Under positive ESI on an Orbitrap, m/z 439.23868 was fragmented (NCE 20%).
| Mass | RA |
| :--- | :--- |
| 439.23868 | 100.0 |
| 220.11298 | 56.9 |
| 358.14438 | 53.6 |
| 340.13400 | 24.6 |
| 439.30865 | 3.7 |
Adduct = [M+H]+
Formula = C26H31FN2O3
Precursor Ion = C26H32FN2O3+
Fragments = 358.14438 C23H20NO3+; 340.13400 C20H19FNO3+; 220.11298 C13H15FNO+
Name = 1-(2-FLUOROBENZOYL)-3-{[4-(4-METHYLPIPERIDINE-1-CARBONYL)PHENOXY]METHYL}PIPERIDINE
Smiles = CC1CCN(C(=O)c2ccc(OCC3CCCN(C(=O)c4ccccc4F)C3)cc2)CC1
